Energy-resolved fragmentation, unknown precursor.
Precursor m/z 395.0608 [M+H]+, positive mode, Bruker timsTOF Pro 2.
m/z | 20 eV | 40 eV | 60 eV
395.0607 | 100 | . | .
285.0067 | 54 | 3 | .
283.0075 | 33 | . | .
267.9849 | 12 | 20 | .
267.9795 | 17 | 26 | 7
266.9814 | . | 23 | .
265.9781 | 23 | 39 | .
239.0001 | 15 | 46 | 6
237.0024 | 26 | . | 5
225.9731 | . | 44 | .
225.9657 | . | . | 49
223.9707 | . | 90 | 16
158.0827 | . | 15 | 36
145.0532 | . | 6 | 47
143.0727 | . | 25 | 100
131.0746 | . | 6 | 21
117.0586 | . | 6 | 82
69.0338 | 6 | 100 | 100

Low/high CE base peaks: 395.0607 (C17H20BrN2O4+) / 143.0727 (C10H9N+).
1. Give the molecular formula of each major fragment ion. 283.0075 C11H12BrN2O2+; 237.0024 C10H10BrN2+; 158.0827 C7H12NO3+; 145.0532 C9H7NO+; 143.0727 C10H9N+; 131.0746 C9H9N+; 117.0586 C8H7N+; 69.0338 C4H5O+
2. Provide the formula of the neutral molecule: C17H19BrN2O4
3. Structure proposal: O=C(CC1CCOC1)NC(Cc1c[nH]c2ccc(Br)cc12)C(=O)O
